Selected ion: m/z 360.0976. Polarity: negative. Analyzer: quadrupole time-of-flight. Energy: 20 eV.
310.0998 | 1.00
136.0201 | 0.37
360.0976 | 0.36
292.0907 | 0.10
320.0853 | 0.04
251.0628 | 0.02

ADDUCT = [M-H]-
NEUTRAL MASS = 361.1038
FORMULA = C18H14F3N3O2
FRAGMENTS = 320.0853 C18H11FN3O2-, 310.0998 C17H13FN3O2-, 136.0201 C7H3FNO-
SMILES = Cc1nn(-c2ccccc2)cc1C(=O)Nc1ccc(F)cc1OC(F)F
NAME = N-[2-(difluoromethoxy)-4-fluorophenyl]-3-methyl-1-phenyl-1H-pyrazole-4-carboxamide
